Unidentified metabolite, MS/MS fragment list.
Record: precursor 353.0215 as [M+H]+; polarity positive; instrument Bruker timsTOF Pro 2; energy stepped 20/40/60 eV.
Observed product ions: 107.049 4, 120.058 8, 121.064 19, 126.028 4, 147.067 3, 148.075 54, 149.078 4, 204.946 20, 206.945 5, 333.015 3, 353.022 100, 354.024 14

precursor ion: C14H12BrF2N4+
neutral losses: FH (hydrogen fluoride) to 333.015
formula: C14H11BrF2N4
rdbe: 10
groups: aniline nitrogen; benzene ring; pyridine; pyrazole; aryl fluoride; aryl bromide
smiles: Cc1n[nH]c2ncc(NCc3ccc(Br)c(F)c3F)cc12
